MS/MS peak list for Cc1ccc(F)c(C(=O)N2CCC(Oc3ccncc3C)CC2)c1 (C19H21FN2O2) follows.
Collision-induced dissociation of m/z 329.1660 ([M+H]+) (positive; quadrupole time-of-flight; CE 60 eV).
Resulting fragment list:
82.066 [24] 83.030 [161] 89.039 [20] 109.045 [804] 110.061 [498] 137.040 [1000]
